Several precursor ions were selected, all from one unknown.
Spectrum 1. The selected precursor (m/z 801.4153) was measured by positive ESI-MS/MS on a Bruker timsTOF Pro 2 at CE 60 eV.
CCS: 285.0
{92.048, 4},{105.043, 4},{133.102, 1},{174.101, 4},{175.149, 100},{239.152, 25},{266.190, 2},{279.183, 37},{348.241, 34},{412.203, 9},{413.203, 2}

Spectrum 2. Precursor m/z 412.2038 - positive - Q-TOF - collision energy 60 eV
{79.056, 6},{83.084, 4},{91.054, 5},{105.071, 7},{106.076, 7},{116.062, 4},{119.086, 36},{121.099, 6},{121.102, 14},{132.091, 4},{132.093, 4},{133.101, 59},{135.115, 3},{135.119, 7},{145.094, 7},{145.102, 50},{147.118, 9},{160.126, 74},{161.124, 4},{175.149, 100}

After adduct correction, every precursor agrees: 389.2130 from 801.4153 as [2M+Na]+, 389.2146 from 412.2038 as [M+Na]+.
{"formula": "C21H31N3O2S", "fragments": "from the [M+Na]+ precursor, 175.149 C13H19+, 160.126 C12H16+, 145.102 C11H13+, 121.102 C9H13+, 119.086 C9H11+", "smiles": "Cc1cc(C(C)(C)C)cc(C)c1CS(=O)(=O)c1nnc(C(C)C)n1C1CC1"}
